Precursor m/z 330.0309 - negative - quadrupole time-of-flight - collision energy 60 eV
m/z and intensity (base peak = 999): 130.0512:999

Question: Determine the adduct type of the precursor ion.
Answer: [M-H]-
Question: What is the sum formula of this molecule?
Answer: C14H15Cl2NO4
Question: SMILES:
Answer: O=C(O)C1CN(C(=O)CCc2ccc(Cl)cc2Cl)CCO1
